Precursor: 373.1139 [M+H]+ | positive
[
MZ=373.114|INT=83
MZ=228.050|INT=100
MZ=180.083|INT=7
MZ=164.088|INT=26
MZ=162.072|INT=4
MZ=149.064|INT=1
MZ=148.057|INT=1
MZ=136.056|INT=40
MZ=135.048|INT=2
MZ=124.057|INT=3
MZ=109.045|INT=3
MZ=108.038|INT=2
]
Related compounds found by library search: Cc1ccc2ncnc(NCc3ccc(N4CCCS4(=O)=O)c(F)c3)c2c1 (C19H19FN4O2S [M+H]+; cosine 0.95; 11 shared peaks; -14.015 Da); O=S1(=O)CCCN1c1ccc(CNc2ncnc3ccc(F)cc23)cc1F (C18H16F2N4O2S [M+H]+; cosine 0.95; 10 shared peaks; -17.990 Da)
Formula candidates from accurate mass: C18H17FN4O2S (+2.7 ppm), C11H22Cl2N6O4 (-3.6 ppm), C13H12N10O4 (+6.2 ppm); 130 CHNOPSFCl formulas within 10 ppm
Neutral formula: C18H17FN4O2S
Major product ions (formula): 228.050 C10H11FNO2S+; 164.088 C10H11FN+; 162.072 C10H9FN+; 136.056 C8H7FN+; 109.045 C7H6F+
Interpret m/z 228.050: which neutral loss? C8H7N3
Hallmark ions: 109.045 = fluorobenzyl
Anyone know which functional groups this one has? aniline nitrogen, sulfonamide, benzene ring, pyrimidine, aryl fluoride
Top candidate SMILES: c12ccccc1ncnc2NCc1ccc(N2CCCS2(=O)=O)c(F)c1
Q: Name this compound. 2-(2-fluoro-4-{[(quinazolin-4-yl)amino]methyl}phenyl)-1lambda6,2-thiazolidine-1,1-dione
MS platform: Bruker timsTOF Pro 2
Which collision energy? 20/40/60 eV combined
Collision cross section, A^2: 187.2
